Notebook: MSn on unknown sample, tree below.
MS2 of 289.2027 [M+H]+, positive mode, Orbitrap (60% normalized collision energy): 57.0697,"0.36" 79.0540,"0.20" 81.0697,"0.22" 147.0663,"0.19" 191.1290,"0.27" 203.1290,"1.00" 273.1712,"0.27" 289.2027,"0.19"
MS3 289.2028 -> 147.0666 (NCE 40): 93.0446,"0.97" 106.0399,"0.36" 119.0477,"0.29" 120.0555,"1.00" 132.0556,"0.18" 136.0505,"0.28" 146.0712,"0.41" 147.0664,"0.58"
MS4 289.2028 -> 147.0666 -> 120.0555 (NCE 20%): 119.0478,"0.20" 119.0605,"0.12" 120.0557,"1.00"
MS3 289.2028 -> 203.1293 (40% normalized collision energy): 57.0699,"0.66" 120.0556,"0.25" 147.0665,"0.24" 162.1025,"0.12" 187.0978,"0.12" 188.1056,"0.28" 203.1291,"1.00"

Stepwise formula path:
C16H25N4O+ -(C9H18O)-> C7H7N4+ -(CHN)-> C6H6N3+
C16H25N4O+ -(C5H10O)-> C11H15N4+
Anyone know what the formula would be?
C16H24N4O
Annotation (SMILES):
c12cc(C(C)(C)C)nn1ccnc2N1CCC(CO)CC1
State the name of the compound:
(1-{2-tert-butylpyrazolo[1,5-a]pyrazin-4-yl}piperidin-4-yl)methanol
